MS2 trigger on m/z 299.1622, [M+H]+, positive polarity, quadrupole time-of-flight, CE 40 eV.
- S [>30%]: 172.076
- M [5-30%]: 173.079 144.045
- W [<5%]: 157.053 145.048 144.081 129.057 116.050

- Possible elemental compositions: C15H18N6O (+2.4 ppm), C14H23ClN4O (-3.7 ppm), C9H23ClN6O3 (+9.8 ppm); 30 CHNOPSFCl formulas within 10 ppm
- Write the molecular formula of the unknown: C15H18N6O
- Top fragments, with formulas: 172.076 C11H10NO+; 144.045 C9H6NO+; 116.050 C8H6N+
- From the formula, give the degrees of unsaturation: 10
- Name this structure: N-[3-(dimethylamino)-1H-1,2,4-triazol-5-yl]-1-ethyl-1H-indole-3-carboxamide
- Give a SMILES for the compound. CCn1cc(C(=O)Nc2nc(N(C)C)n[nH]2)c2ccccc21
